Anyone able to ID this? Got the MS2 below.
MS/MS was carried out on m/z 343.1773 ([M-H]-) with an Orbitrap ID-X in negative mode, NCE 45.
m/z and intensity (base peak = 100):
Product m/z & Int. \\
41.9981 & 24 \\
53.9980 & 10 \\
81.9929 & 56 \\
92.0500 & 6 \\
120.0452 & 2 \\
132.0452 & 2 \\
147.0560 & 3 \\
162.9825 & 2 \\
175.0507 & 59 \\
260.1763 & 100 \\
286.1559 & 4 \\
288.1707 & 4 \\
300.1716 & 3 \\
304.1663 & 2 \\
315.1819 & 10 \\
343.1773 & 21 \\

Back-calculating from [M-H]-, 343.1773 + 1.0073 yields a neutral mass of 344.1846 Da.
Within 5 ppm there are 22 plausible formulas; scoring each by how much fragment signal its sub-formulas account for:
C18H24N4O3 -0.8 ppm, 99%
C12H25N8O2P +2.2 ppm, 99%
C15H25FN4O4 -4.1 ppm, 77%
Result: C18H24N4O3 (-0.8 ppm, RDBE 9). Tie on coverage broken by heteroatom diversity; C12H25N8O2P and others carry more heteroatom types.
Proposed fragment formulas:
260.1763 C15H22N3O-, loss of C3HNO2
175.0507 C9H7N2O2-, loss of C9H16N2O
81.9929 C3NO2-, loss of C15H23N3O
53.9980 C2NO-, loss of C16H23N3O2
41.9981 CNO-, loss of C17H23N3O2; cyanate
Annotation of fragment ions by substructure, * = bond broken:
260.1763 *Nc1cc(C(=O)NCCC2CCN(C)CC2)ccc1*
175.0507 *c1ccc2c(c1)NC(=O)CNC2=O
81.9929 *C(=O)CNC(*)=O
Answer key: N-[2-(1-methylpiperidin-4-yl)ethyl]-2,5-dioxo-2,3,4,5-tetrahydro-1H-1,4-benzodiazepine-8-carboxamide (C18H24N4O3); SMILES CN1CCC(CCNC(=O)c2ccc3c(c2)NC(=O)CNC3=O)CC1
